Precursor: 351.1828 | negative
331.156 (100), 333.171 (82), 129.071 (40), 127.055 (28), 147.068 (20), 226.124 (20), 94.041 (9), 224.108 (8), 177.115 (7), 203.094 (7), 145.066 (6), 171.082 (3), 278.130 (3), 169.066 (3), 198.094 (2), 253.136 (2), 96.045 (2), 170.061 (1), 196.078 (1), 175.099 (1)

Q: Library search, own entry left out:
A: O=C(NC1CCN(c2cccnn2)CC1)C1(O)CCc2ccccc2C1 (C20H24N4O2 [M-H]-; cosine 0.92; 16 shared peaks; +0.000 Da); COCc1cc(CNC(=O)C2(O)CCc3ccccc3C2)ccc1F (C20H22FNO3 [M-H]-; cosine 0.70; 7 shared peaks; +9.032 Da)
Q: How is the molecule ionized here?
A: [M-H]-
Q: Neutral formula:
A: C20H24N4O2
Q: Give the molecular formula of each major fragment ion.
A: 333.171 C20H21N4O-; 226.124 C15H16NO-; 147.068 C7H7N4-; 129.071 C10H9-; 127.055 C10H7-
Q: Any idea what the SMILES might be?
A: O=C(NC1CCN(c2ncccn2)CC1)C1(O)CCc2ccccc2C1
Q: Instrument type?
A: Bruker timsTOF Pro 2
Q: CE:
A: 40 eV
Q: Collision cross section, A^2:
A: 193.0
